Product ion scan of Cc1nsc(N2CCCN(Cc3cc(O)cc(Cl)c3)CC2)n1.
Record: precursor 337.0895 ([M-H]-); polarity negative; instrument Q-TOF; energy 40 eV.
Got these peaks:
**dominant (over 30%)** 140.0032	337.0903	264.0921
**intermediate (5 to 30%)** 301.1132
**minor (up to 5%)** 182.0365
